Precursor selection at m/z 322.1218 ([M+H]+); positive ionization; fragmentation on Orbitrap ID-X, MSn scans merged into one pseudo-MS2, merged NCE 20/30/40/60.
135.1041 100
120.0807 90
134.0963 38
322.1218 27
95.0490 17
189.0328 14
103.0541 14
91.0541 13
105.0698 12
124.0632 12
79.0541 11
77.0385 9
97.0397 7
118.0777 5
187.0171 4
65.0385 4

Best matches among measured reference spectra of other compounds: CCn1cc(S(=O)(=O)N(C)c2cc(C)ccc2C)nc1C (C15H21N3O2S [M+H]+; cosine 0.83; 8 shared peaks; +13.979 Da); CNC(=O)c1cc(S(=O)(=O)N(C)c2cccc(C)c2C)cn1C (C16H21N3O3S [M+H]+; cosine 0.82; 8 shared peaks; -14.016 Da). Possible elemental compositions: C15H19N3O3S (-0.6 ppm), C13H21FNO5P (+1.2 ppm), C9H22Cl2FN5O2 (+3.3 ppm); 28 CHNOPSFCl formulas within 5 ppm. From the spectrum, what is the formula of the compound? C15H19N3O3S. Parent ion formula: C15H20N3O3S+. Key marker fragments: 77.0385 = phenyl. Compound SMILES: Cc1cccc(N(C)S(=O)(=O)c2cnn3c2OCCC3)c1C.
